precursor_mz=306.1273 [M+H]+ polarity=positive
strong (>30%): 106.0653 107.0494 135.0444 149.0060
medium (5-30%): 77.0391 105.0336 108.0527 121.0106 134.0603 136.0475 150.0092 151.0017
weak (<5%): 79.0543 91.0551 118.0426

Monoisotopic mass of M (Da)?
305.1198
Provide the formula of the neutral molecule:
C15H19N3O2S
Give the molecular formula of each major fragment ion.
149.0060 C8H5OS+, 134.0603 C8H8NO+, 121.0106 C7H5S+, 107.0494 C7H7O+, 106.0653 C7H8N+
SMILES:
CC(C)(C)c1noc(CSCc2ccc(C(N)=O)cc2)n1
Instrument:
Bruker timsTOF Pro 2
Collision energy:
40 eV
CCS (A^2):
165.4
